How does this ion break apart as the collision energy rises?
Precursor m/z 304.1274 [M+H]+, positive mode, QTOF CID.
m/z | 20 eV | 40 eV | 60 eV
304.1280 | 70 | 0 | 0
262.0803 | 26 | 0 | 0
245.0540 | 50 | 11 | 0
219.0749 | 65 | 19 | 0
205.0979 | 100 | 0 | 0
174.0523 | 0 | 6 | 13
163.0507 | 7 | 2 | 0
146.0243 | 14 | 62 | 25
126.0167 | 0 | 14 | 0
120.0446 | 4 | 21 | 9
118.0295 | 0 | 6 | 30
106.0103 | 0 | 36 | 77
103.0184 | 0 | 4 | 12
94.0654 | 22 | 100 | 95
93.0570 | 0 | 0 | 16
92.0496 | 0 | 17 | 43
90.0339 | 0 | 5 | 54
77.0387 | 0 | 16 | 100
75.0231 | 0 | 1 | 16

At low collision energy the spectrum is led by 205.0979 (C11H13N2O2+); at high energy, 77.0387 (C6H5+) takes over.
Question: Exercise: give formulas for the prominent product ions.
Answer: 262.0803 C10H11F3N3O2+, 245.0540 C10H8F3N2O2+, 219.0749 C9H10F3N2O+, 205.0979 C11H13N2O2+, 174.0523 C8H7F3N+, 146.0243 C8H4NO2+, 126.0167 C3H3F3NO+, 120.0446 C7H6NO+
Question: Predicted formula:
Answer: C13H16F3N3O2
Question: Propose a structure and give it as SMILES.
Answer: c1ccc(NC(=O)NC(C)C)cc1C(=O)NCC(F)(F)F
Question: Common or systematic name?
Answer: 3-{[(propan-2-yl)carbamoyl]amino}-N-(2,2,2-trifluoroethyl)benzamide
